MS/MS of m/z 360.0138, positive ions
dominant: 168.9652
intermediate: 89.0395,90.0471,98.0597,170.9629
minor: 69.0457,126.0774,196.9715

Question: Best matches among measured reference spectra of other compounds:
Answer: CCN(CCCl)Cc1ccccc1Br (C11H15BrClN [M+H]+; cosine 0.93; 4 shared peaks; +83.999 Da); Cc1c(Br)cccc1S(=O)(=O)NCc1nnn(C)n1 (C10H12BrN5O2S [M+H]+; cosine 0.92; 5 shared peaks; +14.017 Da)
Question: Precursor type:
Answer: [M+H]+
Question: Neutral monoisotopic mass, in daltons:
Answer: 359.0052
Question: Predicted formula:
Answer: C11H14BrN5O2S
Question: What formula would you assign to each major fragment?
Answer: 168.9652 C7H6Br+, 90.0471 C7H6+, 89.0395 C7H5+
Question: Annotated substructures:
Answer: sulfonamide, benzene ring, aryl bromide
Question: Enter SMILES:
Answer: Cc1ccc(Br)cc1S(=O)(=O)N(C)Cc1nnn(C)n1
Question: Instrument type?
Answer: Bruker timsTOF Pro 2
Question: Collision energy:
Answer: 40 eV
Question: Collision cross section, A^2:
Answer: 170.9
